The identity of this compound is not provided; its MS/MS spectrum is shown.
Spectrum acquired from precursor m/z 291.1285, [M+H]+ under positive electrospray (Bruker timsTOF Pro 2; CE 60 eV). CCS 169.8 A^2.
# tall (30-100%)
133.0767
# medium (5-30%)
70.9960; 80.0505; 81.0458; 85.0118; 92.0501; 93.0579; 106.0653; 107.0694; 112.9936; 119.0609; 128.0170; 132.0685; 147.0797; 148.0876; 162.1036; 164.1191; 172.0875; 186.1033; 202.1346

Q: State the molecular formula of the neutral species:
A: C14H18N4OS
Q: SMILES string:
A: n1sc(CN(C)c2cc(C)nc(C3CC3)n2)cc1OC
